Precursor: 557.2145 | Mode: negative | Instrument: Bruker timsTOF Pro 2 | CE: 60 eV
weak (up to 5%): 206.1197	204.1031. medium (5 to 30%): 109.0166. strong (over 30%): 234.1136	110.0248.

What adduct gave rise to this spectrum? [2M-H]-. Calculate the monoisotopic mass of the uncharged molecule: 279.1107. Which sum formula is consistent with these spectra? C14H17NO5. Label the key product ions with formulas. 234.1136 C13H16NO3-; 204.1031 C12H14NO2-; 110.0248 C5H4NO2-; 109.0166 C5H3NO2-. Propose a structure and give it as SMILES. N(C(=O)c1ccc(C(=O)O)o1)C1CCCC2OCCC12.
